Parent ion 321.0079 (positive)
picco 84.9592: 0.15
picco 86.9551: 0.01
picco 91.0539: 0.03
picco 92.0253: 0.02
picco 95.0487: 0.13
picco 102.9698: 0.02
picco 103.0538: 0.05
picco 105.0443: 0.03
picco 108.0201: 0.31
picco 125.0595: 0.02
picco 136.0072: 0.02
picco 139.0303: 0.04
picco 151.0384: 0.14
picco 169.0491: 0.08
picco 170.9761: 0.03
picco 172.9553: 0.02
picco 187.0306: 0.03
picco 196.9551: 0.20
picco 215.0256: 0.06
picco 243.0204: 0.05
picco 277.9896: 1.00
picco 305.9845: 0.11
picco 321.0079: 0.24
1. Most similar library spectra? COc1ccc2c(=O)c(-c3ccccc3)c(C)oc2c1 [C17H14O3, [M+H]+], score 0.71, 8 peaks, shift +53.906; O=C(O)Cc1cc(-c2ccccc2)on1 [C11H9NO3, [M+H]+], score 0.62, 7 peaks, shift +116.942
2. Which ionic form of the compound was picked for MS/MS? [M+H]+
3. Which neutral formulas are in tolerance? C16H10Cl2O3 (-0.2 ppm), C8H14Cl2N2O5S (+1.8 ppm), C8H10F2O9S (-2.3 ppm); 46 CHNOPSFCl formulas within 5 ppm
4. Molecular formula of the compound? C16H10Cl2O3
5. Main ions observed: 305.9845 C15H8Cl2O3+, 277.9896 C14H8Cl2O2+, 243.0204 C14H8ClO2+, 103.0538 C8H7+
6. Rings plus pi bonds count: 11
7. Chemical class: Phenylpropanoids and polyketides > Flavonoids
8. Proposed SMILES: COc1ccc2c(=O)cc(-c3ccc(Cl)cc3Cl)oc2c1
9. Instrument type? Orbitrap ID-X
10. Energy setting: NCE 60%
